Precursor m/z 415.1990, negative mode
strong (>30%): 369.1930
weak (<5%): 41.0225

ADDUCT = [M+HCOO]-
FORMULA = C20H26N4O3
FRAGMENTS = 369.1930 C20H25N4O3-
NEUTRAL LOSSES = CH2O2 (formic acid from the adduct) to 369.1930
SMILES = C1CCCCC1C(=O)N1CCC(NC(=O)c2ccc3[nH]c(=O)n(C)c3c2)C1
INSTRUMENT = Orbitrap ID-X
COLLISION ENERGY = NCE 20
